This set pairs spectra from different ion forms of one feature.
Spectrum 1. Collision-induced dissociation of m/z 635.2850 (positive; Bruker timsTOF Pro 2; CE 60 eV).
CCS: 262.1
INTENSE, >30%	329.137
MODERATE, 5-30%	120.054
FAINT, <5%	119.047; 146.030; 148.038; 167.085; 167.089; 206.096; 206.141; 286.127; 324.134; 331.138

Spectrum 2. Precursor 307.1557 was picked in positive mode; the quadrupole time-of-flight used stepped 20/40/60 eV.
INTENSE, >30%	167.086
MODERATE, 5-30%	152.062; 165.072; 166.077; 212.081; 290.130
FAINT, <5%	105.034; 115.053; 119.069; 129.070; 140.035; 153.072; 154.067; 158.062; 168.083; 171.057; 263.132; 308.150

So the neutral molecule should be 306.1479 from 635.2850 as [2M+Na]+; 306.1484 from 307.1557 as [M+H]+.
Elemental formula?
C18H18N4O
Dominant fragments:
from the [2M+Na]+ precursor, 329.137 C18H18N4NaO+, 120.054 C4H7N3Na+
Structure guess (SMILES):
Cn1ccc(NC(=O)NC(c2ccccc2)c2ccccc2)n1
Compound:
1-(diphenylmethyl)-3-(1-methyl-1H-pyrazol-3-yl)urea
